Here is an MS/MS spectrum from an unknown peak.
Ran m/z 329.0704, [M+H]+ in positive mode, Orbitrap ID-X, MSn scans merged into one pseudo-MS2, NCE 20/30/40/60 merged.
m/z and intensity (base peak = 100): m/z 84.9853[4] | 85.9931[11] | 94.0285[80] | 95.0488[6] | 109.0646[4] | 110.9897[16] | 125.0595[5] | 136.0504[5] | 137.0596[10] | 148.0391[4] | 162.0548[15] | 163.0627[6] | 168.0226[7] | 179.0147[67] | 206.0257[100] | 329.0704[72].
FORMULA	C15H12N4O3S
SMILES	COc1cccc(OCc2nn3c(-c4ccco4)nnc3s2)c1
